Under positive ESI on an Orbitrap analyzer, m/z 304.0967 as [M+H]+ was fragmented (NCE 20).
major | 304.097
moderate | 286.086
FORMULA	C19H13NO3
FRAGMENTS	286.086 C19H12NO2+
SMILES	Cc1ccc2cc(-c3nc4ccccc4cc3C(=O)O)oc2c1
